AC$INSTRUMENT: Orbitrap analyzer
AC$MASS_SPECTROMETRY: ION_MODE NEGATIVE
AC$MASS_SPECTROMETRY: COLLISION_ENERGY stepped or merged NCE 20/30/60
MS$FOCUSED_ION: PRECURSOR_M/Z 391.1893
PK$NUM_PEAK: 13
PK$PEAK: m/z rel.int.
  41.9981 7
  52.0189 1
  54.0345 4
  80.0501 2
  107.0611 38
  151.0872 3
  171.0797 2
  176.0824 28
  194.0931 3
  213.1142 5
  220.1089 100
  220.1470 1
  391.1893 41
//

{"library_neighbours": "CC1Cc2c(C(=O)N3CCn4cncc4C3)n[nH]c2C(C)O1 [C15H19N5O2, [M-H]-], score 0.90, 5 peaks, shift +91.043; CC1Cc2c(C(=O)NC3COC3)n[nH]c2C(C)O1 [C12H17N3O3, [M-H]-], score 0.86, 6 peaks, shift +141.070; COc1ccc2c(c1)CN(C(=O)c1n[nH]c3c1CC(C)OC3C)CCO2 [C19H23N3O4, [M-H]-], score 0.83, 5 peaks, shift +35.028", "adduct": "[M-H]-", "neutral_mass": "392.1961", "formula": "C21H24N6O2", "fragments": "220.1089 C11H14N3O2-, 213.1142 C12H13N4-, 176.0824 C9H10N3O-, 107.0611 C6H7N2-, 41.9981 CNO-", "smiles": "CC1Cc2c(C(=O)N3CCn4c(Cc5ccccc5)nnc4C3)n[nH]c2C(C)O1"}
